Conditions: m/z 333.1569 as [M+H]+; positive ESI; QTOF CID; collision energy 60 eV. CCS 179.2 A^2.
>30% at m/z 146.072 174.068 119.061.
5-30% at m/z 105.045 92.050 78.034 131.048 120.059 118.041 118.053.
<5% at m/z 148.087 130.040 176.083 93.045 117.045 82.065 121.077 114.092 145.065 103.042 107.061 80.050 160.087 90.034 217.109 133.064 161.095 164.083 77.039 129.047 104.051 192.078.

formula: C16H20N4O4
smiles: COCC1(C(=O)O)CCCN1C(=O)c1cnc2c(c1)c(C)nn2C
name: 1-{1,3-dimethyl-1H-pyrazolo[3,4-b]pyridine-5-carbonyl}-2-(methoxymethyl)pyrrolidine-2-carboxylic acid
